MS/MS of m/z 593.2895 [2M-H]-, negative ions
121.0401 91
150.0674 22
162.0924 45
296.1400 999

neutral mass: 297.1477
formula: C17H19N3O2
fragments: 296.1400 C17H18N3O2-, 162.0924 C10H12NO-, 121.0401 C6H5N2O-
smiles: Cc1ccccc1CCC(=O)N1CCc2nc[nH]c(=O)c2C1
instrument: Bruker timsTOF Pro 2
collision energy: 20/40/60 eV combined
ccs: 240.2
